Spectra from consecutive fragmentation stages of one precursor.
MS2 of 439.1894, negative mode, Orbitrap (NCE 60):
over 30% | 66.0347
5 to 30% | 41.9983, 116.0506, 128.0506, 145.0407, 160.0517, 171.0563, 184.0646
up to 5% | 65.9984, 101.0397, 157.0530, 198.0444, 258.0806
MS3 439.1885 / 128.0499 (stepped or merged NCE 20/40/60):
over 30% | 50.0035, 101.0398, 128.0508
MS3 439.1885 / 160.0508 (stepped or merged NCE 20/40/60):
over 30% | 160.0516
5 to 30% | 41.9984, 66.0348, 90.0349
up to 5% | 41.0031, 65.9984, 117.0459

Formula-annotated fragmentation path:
C25H23N6O2-, minus C16H17N5O2 gives C9H6N-
C25H23N6O2-, minus C17H17N3O gives C8H6N3O-
Determine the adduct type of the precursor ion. [M-H]-
Give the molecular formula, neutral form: C25H24N6O2
Structure, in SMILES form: COc1ccc2[nH]cc(CCNC(=O)c3nnn(Cc4ccccc4)c3-n3cccc3)c2c1
